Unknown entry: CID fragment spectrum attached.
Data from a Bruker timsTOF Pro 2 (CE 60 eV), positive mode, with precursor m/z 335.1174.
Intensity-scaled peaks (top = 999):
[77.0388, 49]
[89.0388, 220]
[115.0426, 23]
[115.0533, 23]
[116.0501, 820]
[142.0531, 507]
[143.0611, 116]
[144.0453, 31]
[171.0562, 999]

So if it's [M+H]+, the molecule itself is 335.1174 - 1.0073 = 334.1101 Da.
Mass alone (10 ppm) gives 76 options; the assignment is C15H18N4O3S, error +0.5 ppm, RDBE 9.
Going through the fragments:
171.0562 C10H7N2O+, loss of C5H12N2O2S
143.0611 C9H7N2+, loss of C6H12N2O3S
77.0388 C6H5+, loss of C9H14N4O3S; phenyl
Substructures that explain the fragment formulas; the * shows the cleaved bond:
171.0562 *C(=O)c1ccn(-c2ccccc2)n1
143.0611 *c1ccn(-c2ccccc2)n1
77.0388 *c1ccccc1
The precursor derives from 1-(1-phenyl-1H-pyrazole-3-carbonyl)piperidine-3-sulfonamide (C15H18N4O3S), SMILES NS(=O)(=O)C1CCCN(C(=O)c2ccn(-c3ccccc3)n2)C1.
